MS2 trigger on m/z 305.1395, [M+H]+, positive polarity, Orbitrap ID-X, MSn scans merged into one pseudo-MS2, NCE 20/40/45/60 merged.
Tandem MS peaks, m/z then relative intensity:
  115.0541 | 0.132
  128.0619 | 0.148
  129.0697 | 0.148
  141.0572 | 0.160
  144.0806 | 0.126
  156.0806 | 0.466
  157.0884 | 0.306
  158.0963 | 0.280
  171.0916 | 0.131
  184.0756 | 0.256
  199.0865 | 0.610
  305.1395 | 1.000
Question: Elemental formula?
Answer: C18H16N4O
Question: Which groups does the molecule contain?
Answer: amide; benzene ring; pyridine
Question: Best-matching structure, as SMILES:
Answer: Cc1ccc2nc(C)c(C(=O)NN=Cc3cccnc3)cc2c1
